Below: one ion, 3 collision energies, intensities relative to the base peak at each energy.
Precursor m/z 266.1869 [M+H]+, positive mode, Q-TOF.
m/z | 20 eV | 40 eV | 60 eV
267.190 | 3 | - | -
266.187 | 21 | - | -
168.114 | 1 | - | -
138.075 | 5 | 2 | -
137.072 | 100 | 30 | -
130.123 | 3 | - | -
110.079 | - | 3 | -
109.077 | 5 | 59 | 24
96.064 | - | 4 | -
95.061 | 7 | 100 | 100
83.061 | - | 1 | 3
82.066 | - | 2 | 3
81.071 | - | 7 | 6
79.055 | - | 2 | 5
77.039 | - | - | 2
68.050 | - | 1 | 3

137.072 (C7H9N2O+) dominates at low energy and 95.061 (C5H7N2+) at high energy.
{"fragments": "137.072 C7H9N2O+; 109.077 C6H9N2+; 95.061 C5H7N2+", "formula": "C14H23N3O2", "smiles": "CN(C(=O)CCc1ccn(C)n1)C1CCC(O)CC1"}
